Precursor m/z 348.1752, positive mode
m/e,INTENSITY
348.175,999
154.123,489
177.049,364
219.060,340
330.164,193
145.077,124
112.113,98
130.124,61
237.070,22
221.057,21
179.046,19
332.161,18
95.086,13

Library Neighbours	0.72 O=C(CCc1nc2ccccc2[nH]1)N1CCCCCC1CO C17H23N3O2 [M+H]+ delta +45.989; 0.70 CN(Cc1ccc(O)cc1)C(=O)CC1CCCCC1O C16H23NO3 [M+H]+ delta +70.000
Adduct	[M+H]+
Formula	C18H25N3O2S
Precursor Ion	C18H26N3O2S+
Fragments	330.164 C18H24N3OS+; 219.060 C11H11N2OS+; 177.049 C9H9N2S+; 154.123 C9H16NO+; 145.077 C9H9N2+
Rdbe	8
Smiles	CC(SCC(=O)NCC1(O)CCCCC1)c1nc2ccccc2[nH]1
Instrument	Bruker timsTOF Pro 2
Collision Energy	20 eV
Ccs	188.7
